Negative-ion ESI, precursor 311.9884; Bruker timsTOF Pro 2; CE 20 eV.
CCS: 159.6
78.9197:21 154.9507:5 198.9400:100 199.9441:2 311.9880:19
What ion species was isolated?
[M-H]-
What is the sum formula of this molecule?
C12H12BrNO4
Do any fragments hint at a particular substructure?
78.9197 = bromide
Which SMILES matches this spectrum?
O=C(O)C1COCCN1C(=O)c1ccccc1Br
Chemical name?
4-(2-bromobenzoyl)morpholine-3-carboxylic acid
